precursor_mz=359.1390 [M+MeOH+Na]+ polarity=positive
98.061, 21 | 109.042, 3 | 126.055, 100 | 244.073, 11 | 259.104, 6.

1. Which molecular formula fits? C16H17FN2O3
2. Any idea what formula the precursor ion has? C17H21FN2NaO4+
3. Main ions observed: 126.055 C6H8NO2+; 98.061 C5H8NO+
4. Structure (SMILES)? N#Cc1ccc(OCC(=O)N2CCOCC2C2CC2)c(F)c1
5. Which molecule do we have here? 4-[2-(3-cyclopropylmorpholin-4-yl)-2-oxoethoxy]-3-fluorobenzonitrile
6. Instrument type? Bruker timsTOF Pro 2
7. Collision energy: 40 eV
8. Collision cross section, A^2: 192.6
